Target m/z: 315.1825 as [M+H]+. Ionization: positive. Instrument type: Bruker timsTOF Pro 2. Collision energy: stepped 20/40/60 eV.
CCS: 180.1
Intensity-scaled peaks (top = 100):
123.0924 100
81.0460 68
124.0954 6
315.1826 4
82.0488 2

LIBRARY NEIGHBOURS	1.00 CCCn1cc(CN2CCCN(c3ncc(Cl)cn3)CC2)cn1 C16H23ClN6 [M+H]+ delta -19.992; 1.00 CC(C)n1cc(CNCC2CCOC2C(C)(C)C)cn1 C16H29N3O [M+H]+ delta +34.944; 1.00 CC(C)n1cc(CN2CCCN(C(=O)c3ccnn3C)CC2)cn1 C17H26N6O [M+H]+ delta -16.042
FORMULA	C17H22N4O2
FRAGMENTS	123.0924 C7H11N2+; 81.0460 C4H5N2+
NAME	5-(2-methoxyethyl)-N-{[1-(propan-2-yl)-1H-pyrazol-4-yl]methyl}-1,3-benzoxazol-2-amine
SMILES	COCCc1ccc2oc(NCc3cnn(C(C)C)c3)nc2c1
